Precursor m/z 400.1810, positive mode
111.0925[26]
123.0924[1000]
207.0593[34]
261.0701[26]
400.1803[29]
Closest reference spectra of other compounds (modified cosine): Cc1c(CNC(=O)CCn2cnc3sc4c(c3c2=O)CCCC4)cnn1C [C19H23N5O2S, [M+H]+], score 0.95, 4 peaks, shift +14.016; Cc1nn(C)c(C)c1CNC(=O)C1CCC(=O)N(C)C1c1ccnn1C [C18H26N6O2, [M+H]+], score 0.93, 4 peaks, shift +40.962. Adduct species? [M+H]+. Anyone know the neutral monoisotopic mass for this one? 399.1729. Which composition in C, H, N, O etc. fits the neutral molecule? C20H25N5O2S. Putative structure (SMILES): Cc1nn(C)c(C)c1CNC(=O)CCn1cnc2sc3c(c2c1=O)CCCC3. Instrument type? Bruker timsTOF Pro 2. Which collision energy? stepped 20/40/60 eV. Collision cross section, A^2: 182.0.
